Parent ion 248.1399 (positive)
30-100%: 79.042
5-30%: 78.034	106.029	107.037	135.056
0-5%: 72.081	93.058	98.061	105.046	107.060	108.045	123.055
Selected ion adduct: [M+H]+
Monoisotopic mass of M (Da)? 247.1321
Possible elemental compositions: C13H17N3O2 (+2.2 ppm), C10H18FN3O3 (-2.4 ppm), C11H22NO3P (-4.5 ppm), C8H18ClN7 (+5.7 ppm), C8H17F4N3O (+7.5 ppm); 6 CHNOPSFCl formulas within 10 ppm
Elemental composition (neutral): C13H17N3O2
Note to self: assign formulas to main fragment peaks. 135.056 C7H7N2O+; 107.037 C6H5NO+; 106.029 C6H4NO+; 79.042 C5H5N+; 78.034 C5H4N+; 72.081 C4H10N+
Identify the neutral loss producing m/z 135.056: C6H11NO
rdbe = 7
Proposed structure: O=C(NCCC(=O)N1CCCC1)c1ccncc1
Which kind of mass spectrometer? Bruker timsTOF Pro 2
Collision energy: 60 eV
CCS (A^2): 166.4
